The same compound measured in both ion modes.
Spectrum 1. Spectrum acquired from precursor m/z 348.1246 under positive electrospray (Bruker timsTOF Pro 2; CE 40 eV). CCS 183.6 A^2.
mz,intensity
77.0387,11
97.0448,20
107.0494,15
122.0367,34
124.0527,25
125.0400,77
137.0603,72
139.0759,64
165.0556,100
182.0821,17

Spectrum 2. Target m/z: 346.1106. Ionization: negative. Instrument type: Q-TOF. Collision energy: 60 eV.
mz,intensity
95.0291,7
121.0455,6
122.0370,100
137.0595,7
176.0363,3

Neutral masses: 347.1173 from 348.1246 as [M+H]+; 347.1179 from 346.1106 as [M-H]-.
{"formula": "C18H18FNO5", "fragments": "from the [M+H]+ precursor, 139.0759 C8H11O2+, 137.0603 C8H9O2+, 122.0367 C7H6O2+, 107.0494 C7H7O+, 97.0448 C6H6F+", "smiles": "COc1cc(OC)cc(C(=O)NC(CC(=O)O)c2ccc(F)cc2)c1", "name": "3-[(3,5-dimethoxyphenyl)formamido]-3-(4-fluorophenyl)propanoic acid"}
